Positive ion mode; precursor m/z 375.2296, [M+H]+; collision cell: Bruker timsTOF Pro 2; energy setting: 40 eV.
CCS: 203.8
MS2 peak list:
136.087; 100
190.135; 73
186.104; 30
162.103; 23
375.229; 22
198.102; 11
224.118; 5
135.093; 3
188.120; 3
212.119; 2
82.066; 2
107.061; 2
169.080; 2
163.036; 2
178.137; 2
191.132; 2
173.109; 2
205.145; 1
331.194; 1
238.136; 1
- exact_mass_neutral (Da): 374.2219
- Formula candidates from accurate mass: C20H35ClO4 (-0.2 ppm), C22H26N6 (+1.1 ppm), C18H31FN2O5 (+1.7 ppm), C11H29ClF2N10 (-2.7 ppm), C13H32ClFN6O3 (+4.0 ppm); 45 CHNOPSFCl formulas within 10 ppm
- Formula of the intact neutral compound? C22H26N6
- Which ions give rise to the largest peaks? 190.135 C11H16N3+, 186.104 C11H12N3+, 136.087 C7H10N3+
- Structural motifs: benzene ring, piperidine, pyrimidine
- Structure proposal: CCc1cc(N2CCC(Nc3ccnc(Cc4ccccc4)n3)CC2)ncn1
